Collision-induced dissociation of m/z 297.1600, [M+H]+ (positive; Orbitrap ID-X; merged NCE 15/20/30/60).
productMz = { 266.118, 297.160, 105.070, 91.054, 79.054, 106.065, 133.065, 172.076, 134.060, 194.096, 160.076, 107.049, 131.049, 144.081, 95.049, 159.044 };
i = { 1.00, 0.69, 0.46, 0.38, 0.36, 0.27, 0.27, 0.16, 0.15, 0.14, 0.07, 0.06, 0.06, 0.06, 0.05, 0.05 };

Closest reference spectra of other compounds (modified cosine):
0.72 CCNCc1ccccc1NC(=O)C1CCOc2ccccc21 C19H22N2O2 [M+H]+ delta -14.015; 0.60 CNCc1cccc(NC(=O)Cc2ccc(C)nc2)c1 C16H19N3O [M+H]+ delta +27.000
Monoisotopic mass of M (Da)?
296.1525
Proposed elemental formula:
C18H20N2O2
Major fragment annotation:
266.118 C17H16NO2+, 105.070 C8H9+, 91.054 C7H7+
functional_groups:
amide, secondary amine, benzene ring
Structure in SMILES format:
CNCc1cccc(NC(=O)C2COc3ccccc3C2)c1
